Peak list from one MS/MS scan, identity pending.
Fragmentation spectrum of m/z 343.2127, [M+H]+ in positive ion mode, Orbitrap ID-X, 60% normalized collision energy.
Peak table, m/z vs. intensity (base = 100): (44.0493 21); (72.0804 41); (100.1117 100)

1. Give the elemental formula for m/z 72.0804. C4H10N+
2. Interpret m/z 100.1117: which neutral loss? C13H13N3O2
3. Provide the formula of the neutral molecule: C19H26N4O2
4. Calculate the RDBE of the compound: 9
5. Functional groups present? ester; tertiary amine; benzene ring; imidazole
6. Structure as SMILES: CCOC(=O)c1c(C)nc2n(CCN(CC)CC)c3ccccc3n12
